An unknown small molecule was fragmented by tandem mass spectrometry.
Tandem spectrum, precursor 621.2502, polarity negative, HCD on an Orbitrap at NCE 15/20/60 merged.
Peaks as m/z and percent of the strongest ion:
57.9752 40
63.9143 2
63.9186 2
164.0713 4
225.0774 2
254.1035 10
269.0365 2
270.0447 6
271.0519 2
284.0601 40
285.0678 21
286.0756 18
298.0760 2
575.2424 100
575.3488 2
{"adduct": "[M+HCOO]-", "formula": "C30H36N6O4S", "smiles": "CCOC(=O)c1cccc(NC(=O)CCCCCCCSc2nnc(Cc3nn(C)c(=O)c4ccccc34)n2C)c1", "name": "IL-15-IN-1"}
